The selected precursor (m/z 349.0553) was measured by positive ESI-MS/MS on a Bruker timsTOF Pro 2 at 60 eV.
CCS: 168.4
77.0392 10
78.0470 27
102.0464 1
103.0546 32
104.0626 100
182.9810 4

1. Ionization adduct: [M+H]+
2. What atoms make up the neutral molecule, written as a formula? C16H17BrN2O2
3. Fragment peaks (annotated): 182.9810 C8H8Br+; 104.0626 C8H8+; 103.0546 C8H7+; 78.0470 C6H6+; 77.0392 C6H5+
4. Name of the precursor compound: N-[2-(4-bromophenyl)ethyl]-3-cyclopropyl-N-methyl-1,2-oxazole-5-carboxamide
5. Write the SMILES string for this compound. CN(CCc1ccc(Br)cc1)C(=O)c1cc(C2CC2)no1
